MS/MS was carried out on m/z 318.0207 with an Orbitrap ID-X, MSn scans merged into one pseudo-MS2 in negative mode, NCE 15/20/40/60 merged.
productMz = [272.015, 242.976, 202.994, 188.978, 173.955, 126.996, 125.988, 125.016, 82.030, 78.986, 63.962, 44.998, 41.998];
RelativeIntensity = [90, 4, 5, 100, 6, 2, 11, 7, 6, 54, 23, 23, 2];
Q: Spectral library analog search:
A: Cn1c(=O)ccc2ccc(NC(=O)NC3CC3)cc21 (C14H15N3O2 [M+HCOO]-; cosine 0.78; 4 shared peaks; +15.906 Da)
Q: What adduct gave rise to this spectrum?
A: [M+HCOO]-
Q: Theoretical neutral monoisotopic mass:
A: 273.0226
Q: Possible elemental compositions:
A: C11H12ClNO3S (-0.5 ppm), C8H6F2N5O2P (-0.8 ppm), C8H7N3O8 (-3.0 ppm), C7H13FNO5PS (-4.1 ppm); 22 CHNOPSFCl formulas within 5 ppm
Q: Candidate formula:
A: C11H12ClNO3S
Q: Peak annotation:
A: 272.015 C11H11ClNO3S-, 188.978 C7H6ClO2S-, 78.986 CH3O2S-
Q: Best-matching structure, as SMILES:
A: c1c(C(=O)NC2CC2)ccc(Cl)c1S(C)(=O)=O
Q: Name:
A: 4-chloro-N-cyclopropyl-3-methanesulfonylbenzamide
